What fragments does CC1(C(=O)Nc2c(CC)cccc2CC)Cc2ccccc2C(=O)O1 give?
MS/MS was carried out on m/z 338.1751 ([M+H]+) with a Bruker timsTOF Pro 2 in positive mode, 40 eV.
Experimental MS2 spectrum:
# strong
145.0653 [C10H9O+],158.0970 [C11H12N+]
# medium
115.0545 [C9H7+],117.0704 [C9H9+],120.0812 [C8H10N+],143.0496 [C10H7O+],148.1125 [C10H14N+],176.1076 [C11H14NO+]
CCS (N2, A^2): 175.9
